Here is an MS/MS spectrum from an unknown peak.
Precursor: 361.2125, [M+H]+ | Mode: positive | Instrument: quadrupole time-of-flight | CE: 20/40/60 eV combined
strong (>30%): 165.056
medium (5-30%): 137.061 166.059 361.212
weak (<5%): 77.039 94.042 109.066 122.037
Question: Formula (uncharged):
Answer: C20H28N2O4
Question: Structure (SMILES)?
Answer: COc1ccc(C(=O)N2CCC(NC(=O)C(C)C3CC3)CC2)cc1OC
